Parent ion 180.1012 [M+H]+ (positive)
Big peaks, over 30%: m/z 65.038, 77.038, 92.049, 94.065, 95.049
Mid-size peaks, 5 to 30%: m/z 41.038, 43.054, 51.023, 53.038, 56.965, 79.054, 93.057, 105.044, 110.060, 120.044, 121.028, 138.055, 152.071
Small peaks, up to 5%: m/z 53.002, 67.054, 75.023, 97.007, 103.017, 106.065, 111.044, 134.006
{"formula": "C10H13NO2", "fragments": "95.049 C6H7O+, 94.065 C6H8N+, 77.038 C6H5+", "groups": "carboxylic acid; aniline nitrogen; benzene ring", "smiles": "CC(C)Nc1cccc(C(=O)O)c1", "name": "3-[(propan-2-yl)amino]benzoic acid", "instrument": "Orbitrap ID-X", "collision_energy": "NCE 60%"}
